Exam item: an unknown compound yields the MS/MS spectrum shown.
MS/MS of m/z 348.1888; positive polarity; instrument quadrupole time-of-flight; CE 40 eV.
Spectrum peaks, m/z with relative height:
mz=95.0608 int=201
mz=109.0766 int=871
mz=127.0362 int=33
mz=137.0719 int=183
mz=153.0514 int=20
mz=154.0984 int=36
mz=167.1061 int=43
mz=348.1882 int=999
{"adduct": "[M+H]+", "formula": "C19H23F2N3O", "smiles": "c1ncn(C)c1CCC(=O)NCC1(c2cccc(F)c2F)CCCC1", "name": "N-{[1-(2,3-difluorophenyl)cyclopentyl]methyl}-3-(1-methyl-1H-imidazol-5-yl)propanamide"}
